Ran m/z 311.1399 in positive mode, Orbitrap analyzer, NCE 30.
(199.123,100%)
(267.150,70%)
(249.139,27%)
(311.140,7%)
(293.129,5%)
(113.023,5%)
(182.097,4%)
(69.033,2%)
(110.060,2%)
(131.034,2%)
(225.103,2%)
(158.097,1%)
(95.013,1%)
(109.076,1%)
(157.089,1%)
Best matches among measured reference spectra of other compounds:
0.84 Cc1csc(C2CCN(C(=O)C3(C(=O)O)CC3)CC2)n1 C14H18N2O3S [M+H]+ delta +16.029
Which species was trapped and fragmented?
[M+H]+
Candidate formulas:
C13H21F3N2OS (-0.1 ppm), C18H18N2O3 (+2.8 ppm), C10H22N4O5S (+4.9 ppm); 20 CHNOPSFCl formulas within 5 ppm
Candidate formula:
C18H18N2O3
For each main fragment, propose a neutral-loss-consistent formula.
267.150 C17H19N2O+; 249.139 C17H17N2+; 199.123 C13H15N2+
How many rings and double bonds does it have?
11
Suggested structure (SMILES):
Cc1ccc(Cc2ccccn2)cc1NC(=O)C1(C(=O)O)CC1
